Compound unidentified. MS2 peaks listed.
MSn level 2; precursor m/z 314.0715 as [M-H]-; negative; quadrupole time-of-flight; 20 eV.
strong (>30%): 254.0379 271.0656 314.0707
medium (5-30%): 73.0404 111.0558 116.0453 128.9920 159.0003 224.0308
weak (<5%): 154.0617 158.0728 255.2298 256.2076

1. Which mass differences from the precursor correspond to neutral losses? CHNO (isocyanic acid) to 271.0656
2. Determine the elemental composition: C13H15ClFN3O3
3. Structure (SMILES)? NC(=O)NC(=O)CNC1CCOC1c1ccc(Cl)c(F)c1
